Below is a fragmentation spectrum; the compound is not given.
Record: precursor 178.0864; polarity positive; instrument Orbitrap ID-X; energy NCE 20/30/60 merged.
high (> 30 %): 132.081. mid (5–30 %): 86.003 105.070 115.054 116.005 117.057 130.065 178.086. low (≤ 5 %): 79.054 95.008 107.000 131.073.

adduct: [M+H]+
formula: C10H11NO2
smiles: O=C(O)C1CCNc2ccccc21
name: 1,2,3,4-tetrahydroquinoline-4-carboxylic acid
